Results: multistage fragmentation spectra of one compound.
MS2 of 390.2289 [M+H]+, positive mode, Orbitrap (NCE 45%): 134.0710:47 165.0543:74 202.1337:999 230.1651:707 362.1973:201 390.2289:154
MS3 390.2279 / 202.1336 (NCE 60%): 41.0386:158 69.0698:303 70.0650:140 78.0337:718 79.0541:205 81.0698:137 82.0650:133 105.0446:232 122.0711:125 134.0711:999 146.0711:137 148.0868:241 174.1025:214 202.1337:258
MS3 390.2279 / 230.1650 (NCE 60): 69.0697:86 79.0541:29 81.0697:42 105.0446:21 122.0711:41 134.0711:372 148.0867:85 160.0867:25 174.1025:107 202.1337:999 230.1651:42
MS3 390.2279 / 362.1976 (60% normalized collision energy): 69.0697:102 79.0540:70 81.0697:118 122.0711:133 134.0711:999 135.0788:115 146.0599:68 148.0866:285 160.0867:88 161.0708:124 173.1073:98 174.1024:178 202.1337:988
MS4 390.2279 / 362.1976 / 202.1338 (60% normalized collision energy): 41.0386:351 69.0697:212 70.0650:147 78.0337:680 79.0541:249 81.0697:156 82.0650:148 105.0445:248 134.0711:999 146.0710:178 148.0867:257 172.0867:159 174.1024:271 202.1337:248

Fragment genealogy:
C23H28N5O+, minus C11H12N2O gives C12H16N3+
C23H28N5O+, minus C9H8N2O gives C14H20N3+
C23H28N5O+, minus C2H4 gives C21H24N5O+, minus C9H8N2O gives C12H16N3+
1. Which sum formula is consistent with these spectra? C23H27N5O
2. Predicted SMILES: n1cnc(N2CCC(Cn3c(C)nc4ccccc4c3=O)CC2)cc1C1CCC1
